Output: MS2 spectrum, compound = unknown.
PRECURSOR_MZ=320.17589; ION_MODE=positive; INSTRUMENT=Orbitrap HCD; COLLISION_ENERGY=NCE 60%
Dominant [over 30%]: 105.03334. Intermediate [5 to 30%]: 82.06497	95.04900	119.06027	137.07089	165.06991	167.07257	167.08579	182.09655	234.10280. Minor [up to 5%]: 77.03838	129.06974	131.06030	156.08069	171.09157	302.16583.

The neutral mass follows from [M+H]+ as 320.17589 - 1.0073 = 319.1686 Da.
Formula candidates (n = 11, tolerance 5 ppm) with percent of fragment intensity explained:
C20H21N3O +0.5 ppm, 98%
C10H19F2N9O +1.7 ppm, 85%
C17H22FN3O2 -3.1 ppm, 86%
C18H26NO2P -4.7 ppm, 75%
Since C20H21N3O explains more fragment intensity than any rival, it was chosen (+0.5 ppm, RDBE 12).
How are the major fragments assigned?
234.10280 C15H12N3+, loss of C5H10O
182.09655 C13H12N+, loss of C7H10N2O
167.08579 C13H11+, loss of C7H11N3O
167.07257 C12H9N+, loss of C8H13N2O
165.06991 C13H9+, loss of C7H13N3O
119.06027 C7H7N2+, loss of C13H15NO
105.03334 C7H5O+, loss of C13H17N3; benzoyl
Record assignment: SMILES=O=C(NNC1=NC2(CCCC2)Cc2ccccc21)c1ccccc1; formula=C20H21N3O
